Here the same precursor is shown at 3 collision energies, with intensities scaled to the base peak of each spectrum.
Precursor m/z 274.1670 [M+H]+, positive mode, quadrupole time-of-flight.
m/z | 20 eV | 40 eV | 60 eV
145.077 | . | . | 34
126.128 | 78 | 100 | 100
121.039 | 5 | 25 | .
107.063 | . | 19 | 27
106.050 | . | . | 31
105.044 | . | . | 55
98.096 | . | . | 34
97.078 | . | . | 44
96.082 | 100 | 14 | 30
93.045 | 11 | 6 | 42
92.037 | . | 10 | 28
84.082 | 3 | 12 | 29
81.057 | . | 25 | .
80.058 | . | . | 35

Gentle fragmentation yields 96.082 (C6H10N+) as the main ion, while stronger fragmentation makes 126.128 (C8H16N+) the main ion.
For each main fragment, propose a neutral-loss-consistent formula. 126.128 C8H16N+, 98.096 C6H12N+, 96.082 C6H10N+, 84.082 C5H10N+, 81.057 C5H7N+
What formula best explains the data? C14H19N5O
Tentative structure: CCC1CCCCCN1C(=O)c1ccc2nnnn2c1
